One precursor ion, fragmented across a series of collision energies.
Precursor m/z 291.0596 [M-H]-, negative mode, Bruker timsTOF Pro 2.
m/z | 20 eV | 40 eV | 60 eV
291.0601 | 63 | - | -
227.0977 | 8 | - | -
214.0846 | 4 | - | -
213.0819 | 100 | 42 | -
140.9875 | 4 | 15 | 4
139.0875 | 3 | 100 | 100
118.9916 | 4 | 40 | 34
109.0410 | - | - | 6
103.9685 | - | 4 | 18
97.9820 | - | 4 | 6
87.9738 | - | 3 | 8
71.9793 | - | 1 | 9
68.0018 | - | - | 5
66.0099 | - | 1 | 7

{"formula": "C9H16N4O3S2", "smiles": "CCC(C)(C)C(=O)Nc1nnc(NS(C)(=O)=O)s1"}
